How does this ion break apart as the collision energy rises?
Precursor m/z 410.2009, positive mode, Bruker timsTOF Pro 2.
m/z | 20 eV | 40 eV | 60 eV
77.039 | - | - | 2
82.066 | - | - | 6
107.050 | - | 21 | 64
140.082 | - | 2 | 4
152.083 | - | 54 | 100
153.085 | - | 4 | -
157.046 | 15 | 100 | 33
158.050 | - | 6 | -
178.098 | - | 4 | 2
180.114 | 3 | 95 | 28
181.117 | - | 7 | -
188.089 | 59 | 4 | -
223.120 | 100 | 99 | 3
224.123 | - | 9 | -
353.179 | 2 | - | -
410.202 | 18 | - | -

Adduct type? [M+H]+. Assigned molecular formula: C19H25F2N5O3. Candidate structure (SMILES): CN(Cc1ccc(OC(F)F)cc1)C(=O)NCCCn1nc2n(c1=O)CCCC2.
